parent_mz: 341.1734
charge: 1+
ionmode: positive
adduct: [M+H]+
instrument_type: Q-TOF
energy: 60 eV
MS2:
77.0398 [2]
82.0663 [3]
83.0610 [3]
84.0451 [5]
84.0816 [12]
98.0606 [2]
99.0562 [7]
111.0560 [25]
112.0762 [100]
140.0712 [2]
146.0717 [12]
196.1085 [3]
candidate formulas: C15H33O2PS2 (+0.5 ppm), C17H20N6O2 (+4.0 ppm), C9H21F5N6O2 (+4.4 ppm); 46 CHNOPSFCl formulas within 10 ppm
formula: C17H20N6O2
fragments: 146.0717 C8H8N3+; 112.0762 C6H10NO+; 111.0560 C5H7N2O+; 99.0562 C4H7N2O+; 84.0816 C5H10N+
rdbe: 11
smiles: Cc1nnc(C2CN(Cc3nncn3-c3ccccc3)CC(C)O2)o1
name: (2R,6R)-2-methyl-6-(5-methyl-1,3,4-oxadiazol-2-yl)-4-[(4-phenyl-4H-1,2,4-triazol-3-yl)methyl]morpholine
